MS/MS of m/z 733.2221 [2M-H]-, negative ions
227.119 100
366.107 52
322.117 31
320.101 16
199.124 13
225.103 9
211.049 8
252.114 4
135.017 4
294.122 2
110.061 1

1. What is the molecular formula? C17H16F3N3O3
2. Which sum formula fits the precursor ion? C34H31F6N6O6-
3. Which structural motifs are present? carboxylic acid; amide; benzene ring; piperidine; pyrazole; trifluoromethyl
4. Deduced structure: O=C(O)C1CCCCN1C(=O)c1cccc(-n2ccc(C(F)(F)F)n2)c1
5. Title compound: (2R)-1-{3-[3-(trifluoromethyl)-1H-pyrazol-1-yl]benzoyl}piperidine-2-carboxylic acid
6. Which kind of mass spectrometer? Bruker timsTOF Pro 2
7. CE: 60 eV
8. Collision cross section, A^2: 255.3
